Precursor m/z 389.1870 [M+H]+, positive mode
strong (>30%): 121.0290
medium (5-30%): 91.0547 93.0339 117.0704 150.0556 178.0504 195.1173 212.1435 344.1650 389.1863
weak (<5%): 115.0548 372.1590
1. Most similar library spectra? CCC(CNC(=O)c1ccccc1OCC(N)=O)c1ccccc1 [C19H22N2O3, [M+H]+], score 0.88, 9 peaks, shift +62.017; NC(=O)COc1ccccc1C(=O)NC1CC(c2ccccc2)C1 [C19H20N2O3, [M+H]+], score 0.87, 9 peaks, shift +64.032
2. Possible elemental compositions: C21H25FN2O4 (-0.3 ppm), C13H27ClF2N6O3 (-1.0 ppm), C24H24N2O3 (+2.7 ppm), C17H34Cl2O5 (+3.6 ppm); 94 CHNOPSFCl formulas within 10 ppm
3. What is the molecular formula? C24H24N2O3
4. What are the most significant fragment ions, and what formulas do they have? 195.1173 C15H15+; 178.0504 C9H8NO3+; 150.0556 C8H8NO2+; 121.0290 C7H5O2+; 91.0547 C7H7+
5. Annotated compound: 2-(carbamoylmethoxy)-N-(1,1-diphenylpropan-2-yl)benzamide
6. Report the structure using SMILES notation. CC(NC(=O)c1ccccc1OCC(N)=O)C(c1ccccc1)c1ccccc1
7. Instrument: Bruker timsTOF Pro 2
8. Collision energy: 20/40/60 eV combined
9. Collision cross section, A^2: 197.4
